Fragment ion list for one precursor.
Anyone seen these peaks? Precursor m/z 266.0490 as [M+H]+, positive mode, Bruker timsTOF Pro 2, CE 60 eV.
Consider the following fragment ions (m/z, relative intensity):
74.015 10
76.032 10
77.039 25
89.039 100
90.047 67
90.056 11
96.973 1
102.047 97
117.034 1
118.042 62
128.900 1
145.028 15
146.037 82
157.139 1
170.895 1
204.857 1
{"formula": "C12H11NO4S", "smiles": "C=CCNS(=O)(=O)c1ccc2oc(=O)ccc2c1"}
